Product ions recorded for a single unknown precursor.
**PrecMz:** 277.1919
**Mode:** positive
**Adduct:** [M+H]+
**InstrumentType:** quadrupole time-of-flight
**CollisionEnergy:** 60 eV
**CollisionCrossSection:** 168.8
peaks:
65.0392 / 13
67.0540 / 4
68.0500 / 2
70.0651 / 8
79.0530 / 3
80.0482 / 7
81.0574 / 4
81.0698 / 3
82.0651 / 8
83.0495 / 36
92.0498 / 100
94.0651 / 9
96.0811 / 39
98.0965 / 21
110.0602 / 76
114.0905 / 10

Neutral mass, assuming [M+H]+: 277.1919 - 1.0073 = 276.1846 Da.
A 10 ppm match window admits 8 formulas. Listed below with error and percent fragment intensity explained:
C9H24N8S +0.6 ppm, 71%
C13H25FN2O3 -1.1 ppm, 43%
C16H24N2O2 +3.1 ppm, 100%
C9H21FN8O +8.6 ppm, 71%
The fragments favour C16H24N2O2 (+3.1 ppm; RDBE 6).
So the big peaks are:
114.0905 C6H12NO+, loss of C10H13NO
110.0602 C6H8NO+, loss of C10H17NO
98.0965 C6H12N+, loss of C10H13NO2
96.0811 C6H10N+, loss of C10H15NO2
92.0498 C6H6N+, loss of C10H19NO2
83.0495 C5H7O+, loss of C11H18N2O
65.0392 C5H5+, loss of C11H20N2O2
Annotated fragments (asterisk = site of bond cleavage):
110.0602 *Oc1cccc(C)n1
98.0965 *CN1CCC(*)CC1
96.0811 *CN1CCC(*)CC1
92.0498 *c1cccc(C)n1
Everything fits Cc1cccc(OC2CCN(CC3CCOC3)CC2)n1, a C16H24N2O2 molecule.
